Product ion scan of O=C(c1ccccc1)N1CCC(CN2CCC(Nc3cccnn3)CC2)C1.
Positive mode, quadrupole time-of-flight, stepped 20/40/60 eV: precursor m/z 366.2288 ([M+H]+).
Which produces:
70.066  0.06 = C4H8N+, 77.039  0.04 = C6H5+, 96.081  0.11 = C6H10N+, 98.097  0.50 = C6H12N+, 105.034  0.13 = C7H5O+, 162.103  0.12 = C9H12N3+, 269.165  0.04 = C17H21N2O+, 366.229  1.00 = C21H28N5O+
